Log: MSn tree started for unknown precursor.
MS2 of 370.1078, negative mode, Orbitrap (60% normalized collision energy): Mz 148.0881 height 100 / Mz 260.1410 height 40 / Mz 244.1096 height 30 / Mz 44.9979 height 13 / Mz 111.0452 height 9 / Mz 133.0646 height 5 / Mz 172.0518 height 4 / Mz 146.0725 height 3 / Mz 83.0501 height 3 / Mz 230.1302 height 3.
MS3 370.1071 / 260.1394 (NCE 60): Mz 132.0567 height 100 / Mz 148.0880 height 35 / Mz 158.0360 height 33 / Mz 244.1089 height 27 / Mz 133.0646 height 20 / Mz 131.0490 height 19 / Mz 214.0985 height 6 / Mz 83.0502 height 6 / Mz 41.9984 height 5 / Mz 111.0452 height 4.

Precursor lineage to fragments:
C15H20N3O6S-, minus CH2O4S gives C14H18N3O2-
- Ionization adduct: [M+HCOO]-
- What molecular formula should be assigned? C14H19N3O4S
- Annotation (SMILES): CN1c2ccc(NC(=O)C3CCOCC3)cc2N(C)S1(=O)=O
